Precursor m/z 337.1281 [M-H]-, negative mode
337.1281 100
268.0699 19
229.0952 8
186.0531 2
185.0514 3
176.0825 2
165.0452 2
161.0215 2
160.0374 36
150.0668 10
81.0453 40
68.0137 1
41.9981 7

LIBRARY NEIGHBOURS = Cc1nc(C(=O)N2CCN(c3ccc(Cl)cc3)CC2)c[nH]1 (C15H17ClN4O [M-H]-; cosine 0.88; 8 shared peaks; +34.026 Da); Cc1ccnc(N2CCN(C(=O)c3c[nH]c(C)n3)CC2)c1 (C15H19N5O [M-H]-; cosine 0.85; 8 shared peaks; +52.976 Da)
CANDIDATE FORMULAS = C16H17F3N4O (-0.2 ppm), C18H21ClF2N2 (-2.2 ppm), C13H27ClN4S2 (-3.5 ppm), C12H24FN4O2PS (+3.6 ppm); 29 CHNOPSFCl formulas within 5 ppm
FORMULA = C16H17F3N4O
DIAGNOSTIC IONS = 41.9981 = cyanate
NAME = 1-(2-methyl-1H-imidazole-4-carbonyl)-4-[3-(trifluoromethyl)phenyl]piperazine
SMILES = C1CN(C(=O)c2cnc(C)[nH]2)CCN1c1cccc(C(F)(F)F)c1
INSTRUMENT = Orbitrap ID-X
COLLISION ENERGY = NCE 20/45/60 merged
